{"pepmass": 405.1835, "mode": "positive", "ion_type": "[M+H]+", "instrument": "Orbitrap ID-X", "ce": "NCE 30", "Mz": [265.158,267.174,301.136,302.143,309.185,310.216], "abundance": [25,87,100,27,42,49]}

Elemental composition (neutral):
C23H29ClO4
Formula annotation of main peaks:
309.185 C21H25O2+, 302.143 C19H23ClO+, 301.136 C19H22ClO+, 267.174 C19H23O+, 265.158 C19H21O+
What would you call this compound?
chlormadinone acetate
Structure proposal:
CC(=O)OC1(C(C)=O)CCC2C3C=C(Cl)C4=CC(=O)CCC4(C)C3CCC21C
